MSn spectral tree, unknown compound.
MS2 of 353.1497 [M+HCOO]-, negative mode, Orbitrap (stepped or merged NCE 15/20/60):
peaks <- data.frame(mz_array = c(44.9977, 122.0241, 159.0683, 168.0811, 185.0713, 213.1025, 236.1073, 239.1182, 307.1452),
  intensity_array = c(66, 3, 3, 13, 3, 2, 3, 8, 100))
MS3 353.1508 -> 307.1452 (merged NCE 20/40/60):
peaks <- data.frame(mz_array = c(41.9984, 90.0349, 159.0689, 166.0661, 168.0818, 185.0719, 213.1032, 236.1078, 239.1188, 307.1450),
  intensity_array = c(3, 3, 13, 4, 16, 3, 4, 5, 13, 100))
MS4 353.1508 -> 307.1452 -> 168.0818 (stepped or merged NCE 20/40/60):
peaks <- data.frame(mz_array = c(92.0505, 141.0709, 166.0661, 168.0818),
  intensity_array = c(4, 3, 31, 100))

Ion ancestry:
C20H21N2O4- -(CH2O2)-> C19H19N2O2- -(C7H9NO2)-> C12H10N-
Formula: C19H20N2O2
Smiles: CCN(C(=O)c1cccc(NC(=O)C2CC2)c1)c1ccccc1
